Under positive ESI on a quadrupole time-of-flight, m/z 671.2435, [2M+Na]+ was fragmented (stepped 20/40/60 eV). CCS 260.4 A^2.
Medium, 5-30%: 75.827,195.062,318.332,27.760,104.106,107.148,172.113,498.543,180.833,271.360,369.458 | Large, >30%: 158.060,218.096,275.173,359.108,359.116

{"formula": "C19H17FN2O2", "fragments": "158.060 C10H8NO+", "smiles": "C=C1c2ccccc2C(=O)N1CC(=O)NCCc1cccc(F)c1"}
